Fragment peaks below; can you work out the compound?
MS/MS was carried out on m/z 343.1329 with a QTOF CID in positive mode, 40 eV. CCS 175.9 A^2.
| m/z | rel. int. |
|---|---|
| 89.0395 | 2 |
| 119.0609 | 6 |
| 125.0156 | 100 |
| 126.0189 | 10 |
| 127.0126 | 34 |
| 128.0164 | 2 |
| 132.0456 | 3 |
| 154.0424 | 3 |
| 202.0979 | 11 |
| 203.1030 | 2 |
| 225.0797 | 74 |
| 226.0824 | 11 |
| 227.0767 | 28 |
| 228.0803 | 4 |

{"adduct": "[M+H]+", "precursor_ion": "C18H20ClN4O+", "diagnostic_ions": "125.0156 = chlorobenzyl", "formula": "C18H19ClN4O", "smiles": "O=C(NCCCn1cnc2ccccc21)NCc1ccccc1Cl", "name": "3-[3-(1H-1,3-benzodiazol-1-yl)propyl]-1-[(2-chlorophenyl)methyl]urea"}
